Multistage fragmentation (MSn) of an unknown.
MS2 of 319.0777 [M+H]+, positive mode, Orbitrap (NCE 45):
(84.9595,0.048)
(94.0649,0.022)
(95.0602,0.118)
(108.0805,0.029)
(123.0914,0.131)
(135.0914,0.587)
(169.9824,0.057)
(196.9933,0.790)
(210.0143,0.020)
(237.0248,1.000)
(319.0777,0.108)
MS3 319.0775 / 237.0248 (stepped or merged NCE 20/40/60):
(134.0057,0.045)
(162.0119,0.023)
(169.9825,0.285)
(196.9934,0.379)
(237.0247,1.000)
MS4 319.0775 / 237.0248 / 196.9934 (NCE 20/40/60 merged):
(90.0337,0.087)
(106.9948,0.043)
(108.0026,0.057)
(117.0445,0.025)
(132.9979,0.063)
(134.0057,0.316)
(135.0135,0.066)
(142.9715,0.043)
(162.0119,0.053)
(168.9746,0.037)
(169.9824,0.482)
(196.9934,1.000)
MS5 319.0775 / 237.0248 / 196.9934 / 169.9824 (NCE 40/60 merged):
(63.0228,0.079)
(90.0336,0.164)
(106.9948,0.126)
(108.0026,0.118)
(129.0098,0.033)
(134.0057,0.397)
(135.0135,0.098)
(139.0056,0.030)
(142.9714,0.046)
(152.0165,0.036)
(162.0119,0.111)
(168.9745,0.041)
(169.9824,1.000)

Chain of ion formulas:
C15H16ClN4S+, minus C4H6N2 gives C11H10ClN2S+, minus C3H4 gives C8H6ClN2S+, minus CHN gives C7H5ClNS+
Question: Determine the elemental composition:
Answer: C15H15ClN4S
Question: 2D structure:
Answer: Cc1cnn(CC2CN(c3nc4c(Cl)cccc4s3)C2)c1
Question: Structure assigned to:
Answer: 4-chloro-2-{3-[(4-methyl-1H-pyrazol-1-yl)methyl]azetidin-1-yl}-1,3-benzothiazole
